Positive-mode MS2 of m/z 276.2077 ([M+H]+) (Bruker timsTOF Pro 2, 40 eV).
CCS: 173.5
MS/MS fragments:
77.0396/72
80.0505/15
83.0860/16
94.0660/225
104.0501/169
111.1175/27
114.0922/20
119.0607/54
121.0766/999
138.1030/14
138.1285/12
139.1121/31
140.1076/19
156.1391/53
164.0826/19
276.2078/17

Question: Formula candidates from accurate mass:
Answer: C16H25N3O (+2.4 ppm), C14H30NO2P (-3.6 ppm), C9H22FN9 (+8.0 ppm), C13H29N3OS (-9.8 ppm); 6 CHNOPSFCl formulas within 10 ppm
Question: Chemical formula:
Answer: C16H25N3O
Question: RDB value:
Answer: 6
Question: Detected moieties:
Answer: amide; imidazole
Question: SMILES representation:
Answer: CC1(C)C(C)(C)C1(C)C(=O)NC1CCc2[nH]cnc2C1
